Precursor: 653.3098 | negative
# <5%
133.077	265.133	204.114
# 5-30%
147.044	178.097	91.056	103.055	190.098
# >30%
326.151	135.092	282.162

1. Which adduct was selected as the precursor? [2M-H]-
2. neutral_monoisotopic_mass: 327.1583
3. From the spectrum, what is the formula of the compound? C18H21N3O3
4. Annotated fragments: 326.151 C18H20N3O3-; 282.162 C17H20N3O-; 190.098 C10H12N3O-; 178.097 C9H12N3O-; 147.044 C9H7O2-; 135.092 C8H11N2-; 103.055 C8H7-; 91.056 C7H7-
5. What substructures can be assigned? carboxylic acid, amide, benzene ring, pyrazole
6. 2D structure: CC1CCn2ncc(C(=O)NC(Cc3ccccc3)C(=O)O)c2C1
7. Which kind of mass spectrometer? Bruker timsTOF Pro 2
8. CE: 60 eV
9. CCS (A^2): 243.0
